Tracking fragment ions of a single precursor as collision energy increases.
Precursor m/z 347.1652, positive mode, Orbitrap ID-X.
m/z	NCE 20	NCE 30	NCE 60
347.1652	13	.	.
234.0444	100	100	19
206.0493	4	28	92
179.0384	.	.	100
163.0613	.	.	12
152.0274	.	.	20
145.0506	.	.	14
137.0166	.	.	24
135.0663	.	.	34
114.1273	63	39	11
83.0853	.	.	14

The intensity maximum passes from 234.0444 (C9H8N5OS+) at low energy to 179.0384 (C7H7N4S+) at high energy.
1. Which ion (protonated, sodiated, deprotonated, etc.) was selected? [M+H]+
2. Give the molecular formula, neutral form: C16H22N6OS
3. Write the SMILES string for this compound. CN(C1CCCCC1)C(c1cnn(C)c1)c1sc2ncnn2c1O
